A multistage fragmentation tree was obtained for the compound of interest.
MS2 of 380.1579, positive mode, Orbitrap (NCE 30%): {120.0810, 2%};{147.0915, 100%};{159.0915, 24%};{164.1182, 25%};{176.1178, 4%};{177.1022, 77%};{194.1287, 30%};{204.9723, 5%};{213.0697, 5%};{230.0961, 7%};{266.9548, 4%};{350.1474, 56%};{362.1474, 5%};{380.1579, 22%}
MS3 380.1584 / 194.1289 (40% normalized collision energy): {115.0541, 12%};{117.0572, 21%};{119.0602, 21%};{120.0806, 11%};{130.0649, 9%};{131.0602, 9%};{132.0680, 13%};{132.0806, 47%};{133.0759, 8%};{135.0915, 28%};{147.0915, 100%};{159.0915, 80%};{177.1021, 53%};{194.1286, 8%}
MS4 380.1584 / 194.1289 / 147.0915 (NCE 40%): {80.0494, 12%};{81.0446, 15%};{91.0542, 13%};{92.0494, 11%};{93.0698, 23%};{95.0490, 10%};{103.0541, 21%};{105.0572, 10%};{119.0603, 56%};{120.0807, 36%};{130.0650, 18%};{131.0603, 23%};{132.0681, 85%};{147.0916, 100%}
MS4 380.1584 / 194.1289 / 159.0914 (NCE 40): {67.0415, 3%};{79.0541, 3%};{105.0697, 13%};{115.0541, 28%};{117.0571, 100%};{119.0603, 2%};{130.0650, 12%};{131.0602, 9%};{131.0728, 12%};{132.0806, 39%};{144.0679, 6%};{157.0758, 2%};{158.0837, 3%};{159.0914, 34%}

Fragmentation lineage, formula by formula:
C19H21F3N3O2+, minus C9H5F3O gives C10H16N3O+, minus CH5NO gives C9H11N2+
C19H21F3N3O2+, minus C9H5F3O gives C10H16N3O+, minus H5NO gives C10H11N2+
Precursor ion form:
[M+H]+
Write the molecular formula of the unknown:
C19H20F3N3O2
Can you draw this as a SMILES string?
O=C(Cc1ccc(C(F)(F)F)cc1)N1CCc2[nH]cnc2C12CCOCC2
